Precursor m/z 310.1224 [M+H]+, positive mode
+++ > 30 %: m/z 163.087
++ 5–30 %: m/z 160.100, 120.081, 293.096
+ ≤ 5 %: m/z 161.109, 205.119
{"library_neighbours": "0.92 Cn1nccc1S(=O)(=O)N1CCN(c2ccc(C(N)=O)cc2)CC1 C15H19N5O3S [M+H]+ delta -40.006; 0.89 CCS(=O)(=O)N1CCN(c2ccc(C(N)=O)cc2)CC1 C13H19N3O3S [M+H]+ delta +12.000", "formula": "C14H19N3O3S", "rdbe": "7", "groups": "amide; aniline nitrogen; sulfonamide; benzene ring; piperazine", "smiles": "NC(=O)c1ccc(N2CCN(S(=O)(=O)C3CC3)CC2)cc1", "name": "4-[4-(cyclopropanesulfonyl)piperazin-1-yl]benzamide", "instrument": "Bruker timsTOF Pro 2", "collision_energy": "40 eV"}
